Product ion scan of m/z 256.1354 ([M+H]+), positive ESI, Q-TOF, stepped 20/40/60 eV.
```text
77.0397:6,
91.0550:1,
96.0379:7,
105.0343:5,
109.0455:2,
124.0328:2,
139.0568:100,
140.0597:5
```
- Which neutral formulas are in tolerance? C8H22ClN5S (-1.3 ppm), C6H18FN7OS (+1.4 ppm), C13H18FNO3 (+4.1 ppm), C11H20F3NS (+5.0 ppm), C16H17NO2 (+8.6 ppm); 14 CHNOPSFCl formulas within 10 ppm
- Formula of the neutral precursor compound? C13H18FNO3
- Key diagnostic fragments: 109.0455 = fluorobenzyl
- Molecular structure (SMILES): CCN(Cc1ccc(OC)c(F)c1)C(=O)COC
